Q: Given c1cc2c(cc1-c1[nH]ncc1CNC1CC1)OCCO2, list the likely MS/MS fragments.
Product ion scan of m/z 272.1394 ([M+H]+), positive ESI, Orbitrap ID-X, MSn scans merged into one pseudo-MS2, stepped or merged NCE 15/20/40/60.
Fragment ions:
mz <- c(104.050, 116.050, 131.060, 132.044, 159.055, 188.071, 198.055, 215.082)
intensity <- c(118, 59, 126, 94, 205, 188, 58, 1000)
